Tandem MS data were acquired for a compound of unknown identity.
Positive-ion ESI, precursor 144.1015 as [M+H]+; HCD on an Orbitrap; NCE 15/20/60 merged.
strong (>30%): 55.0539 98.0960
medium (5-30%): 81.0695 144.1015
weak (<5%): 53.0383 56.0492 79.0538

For [M+H]+ the neutral molecule weighs 144.1015 - 1.0073 = 143.0942.
Exactly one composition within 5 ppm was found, C7H13NO2, at -2.8 ppm and RDBE 2.
Sub-formulas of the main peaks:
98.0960 C6H12N+, loss of formic acid (or H2O + CO) (CH2O2)
81.0695 C6H9+, loss of CH5NO2
79.0538 C6H7+, loss of CH7NO2
56.0492 C3H6N+, loss of C4H8O2
55.0539 C4H7+, loss of C3H7NO2
Structural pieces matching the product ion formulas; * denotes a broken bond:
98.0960 *C(N)CC1CCC1
81.0695 *C(*)CC1CCC1
79.0538 *C(*)CC1CCC1
55.0539 *C1CCC1
Solution: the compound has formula C7H13NO2 and SMILES NC(CC1CCC1)C(=O)O.
